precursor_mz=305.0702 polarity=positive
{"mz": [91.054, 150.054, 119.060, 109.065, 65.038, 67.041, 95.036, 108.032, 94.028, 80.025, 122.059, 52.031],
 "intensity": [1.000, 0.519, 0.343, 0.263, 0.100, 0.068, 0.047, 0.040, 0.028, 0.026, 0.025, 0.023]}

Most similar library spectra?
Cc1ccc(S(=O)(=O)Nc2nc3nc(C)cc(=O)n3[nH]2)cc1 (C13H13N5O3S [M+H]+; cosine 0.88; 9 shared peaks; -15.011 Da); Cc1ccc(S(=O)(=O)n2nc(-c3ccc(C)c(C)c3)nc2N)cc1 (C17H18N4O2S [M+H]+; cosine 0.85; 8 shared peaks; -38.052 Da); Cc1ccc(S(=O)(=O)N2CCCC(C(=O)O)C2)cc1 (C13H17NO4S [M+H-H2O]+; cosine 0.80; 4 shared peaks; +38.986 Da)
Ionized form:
[M+H]+
Formula:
C13H12N4O3S
Functional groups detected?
benzene ring; furan
Give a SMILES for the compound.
Cc1ccc(S(=O)(=O)n2nc(-c3ccco3)nc2N)cc1
Which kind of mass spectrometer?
Orbitrap ID-X
CE:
60% (normalized)
